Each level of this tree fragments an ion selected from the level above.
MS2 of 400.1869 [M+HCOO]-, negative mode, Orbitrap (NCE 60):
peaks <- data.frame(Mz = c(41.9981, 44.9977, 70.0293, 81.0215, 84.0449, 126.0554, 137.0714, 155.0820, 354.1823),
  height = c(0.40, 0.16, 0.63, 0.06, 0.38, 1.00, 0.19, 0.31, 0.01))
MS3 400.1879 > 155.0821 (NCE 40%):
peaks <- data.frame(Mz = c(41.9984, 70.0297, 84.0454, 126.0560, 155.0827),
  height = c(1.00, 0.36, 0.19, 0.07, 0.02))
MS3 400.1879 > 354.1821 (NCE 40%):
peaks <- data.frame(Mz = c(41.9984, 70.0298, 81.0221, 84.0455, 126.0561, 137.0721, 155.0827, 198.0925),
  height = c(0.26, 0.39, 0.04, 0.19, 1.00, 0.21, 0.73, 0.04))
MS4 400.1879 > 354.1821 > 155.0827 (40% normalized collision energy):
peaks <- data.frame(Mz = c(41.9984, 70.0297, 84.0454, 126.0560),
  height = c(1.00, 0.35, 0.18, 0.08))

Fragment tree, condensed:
C21H26N3O5- -(C14H15NO3)-> C7H11N2O2-
C21H26N3O5- -(CH2O2)-> C20H24N3O3- -(C13H13NO)-> C7H11N2O2-
formula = C20H25N3O3
smiles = CC1(C(=O)NC2CC(=O)N(C3CC3c3ccccc3)C2)CCC(=O)NC1
